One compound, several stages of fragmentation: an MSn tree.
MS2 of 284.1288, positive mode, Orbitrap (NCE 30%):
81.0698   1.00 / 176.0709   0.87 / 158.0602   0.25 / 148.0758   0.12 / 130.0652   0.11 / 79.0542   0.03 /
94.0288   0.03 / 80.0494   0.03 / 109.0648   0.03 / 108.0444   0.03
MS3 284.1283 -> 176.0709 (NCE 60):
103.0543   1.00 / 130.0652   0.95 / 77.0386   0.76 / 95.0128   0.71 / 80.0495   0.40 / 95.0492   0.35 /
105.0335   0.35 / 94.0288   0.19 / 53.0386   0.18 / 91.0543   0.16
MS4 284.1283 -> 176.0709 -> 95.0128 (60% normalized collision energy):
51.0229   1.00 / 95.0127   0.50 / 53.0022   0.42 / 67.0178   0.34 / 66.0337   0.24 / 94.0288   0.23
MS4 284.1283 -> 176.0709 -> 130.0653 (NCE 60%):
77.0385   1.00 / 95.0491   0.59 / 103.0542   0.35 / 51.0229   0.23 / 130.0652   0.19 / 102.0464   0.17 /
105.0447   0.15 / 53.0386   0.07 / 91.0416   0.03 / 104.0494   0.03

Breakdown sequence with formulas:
C17H18NO3+ -(C7H8O)-> C10H10NO2+ -(C5H7N)-> C5H3O2+
C17H18NO3+ -(C7H8O)-> C10H10NO2+ -(CH2O2)-> C9H8N+
Which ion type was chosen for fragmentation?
[M+H-H2O]+
What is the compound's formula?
C17H19NO4
Tentative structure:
O=C(NCC(O)c1ccc(-c2ccco2)o1)C1CC=CCC1
